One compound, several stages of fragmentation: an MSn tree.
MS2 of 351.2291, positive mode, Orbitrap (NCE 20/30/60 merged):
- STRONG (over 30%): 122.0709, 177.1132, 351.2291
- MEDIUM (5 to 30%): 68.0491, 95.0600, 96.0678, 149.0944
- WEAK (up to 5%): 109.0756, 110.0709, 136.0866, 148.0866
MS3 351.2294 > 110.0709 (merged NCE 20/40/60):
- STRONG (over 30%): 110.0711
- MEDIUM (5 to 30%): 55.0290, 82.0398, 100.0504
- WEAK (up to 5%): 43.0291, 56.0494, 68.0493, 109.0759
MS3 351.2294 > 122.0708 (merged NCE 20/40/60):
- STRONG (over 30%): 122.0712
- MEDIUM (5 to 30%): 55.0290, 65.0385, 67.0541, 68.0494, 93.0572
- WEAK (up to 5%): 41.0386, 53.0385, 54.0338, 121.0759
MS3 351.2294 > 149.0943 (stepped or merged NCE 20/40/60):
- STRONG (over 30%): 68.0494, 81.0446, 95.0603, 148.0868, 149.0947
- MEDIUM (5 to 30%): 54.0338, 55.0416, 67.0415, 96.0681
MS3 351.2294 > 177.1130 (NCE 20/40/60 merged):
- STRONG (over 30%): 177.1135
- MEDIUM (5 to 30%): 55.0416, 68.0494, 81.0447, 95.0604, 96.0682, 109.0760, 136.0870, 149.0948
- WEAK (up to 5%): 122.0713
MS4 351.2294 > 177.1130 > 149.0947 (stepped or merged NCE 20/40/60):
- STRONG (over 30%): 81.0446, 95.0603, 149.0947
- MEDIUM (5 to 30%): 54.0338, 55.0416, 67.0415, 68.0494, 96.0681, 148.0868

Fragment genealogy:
C20H27N6+ -(C15H19N3)-> C5H8N3+
C20H27N6+ -(C14H19N3)-> C6H8N3+
C20H27N6+ -(C12H16N3)-> C8H11N3+
C20H27N6+ -(C11H14N2)-> C9H13N4+ -(CH2N)-> C8H11N3+
adduct: [M+H]+
formula: C20H26N6
smiles: c12ccccc1n(C1CN(Cc3nnc4n3CCC4)C1)c(C(C)(C)C)n2
name: 2-tert-butyl-1-[1-({5H,6H,7H-pyrrolo[2,1-c][1,2,4]triazol-3-yl}methyl)azetidin-3-yl]-1H-1,3-benzodiazole
